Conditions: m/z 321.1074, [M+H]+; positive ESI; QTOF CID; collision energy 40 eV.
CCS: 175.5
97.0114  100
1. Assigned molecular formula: C16H17FN2O2S
2. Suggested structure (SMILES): O=C(c1c(O)cccc1F)N1CCN(Cc2cccs2)CC1
3. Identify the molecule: 3-fluoro-2-{4-[(thiophen-2-yl)methyl]piperazine-1-carbonyl}phenol
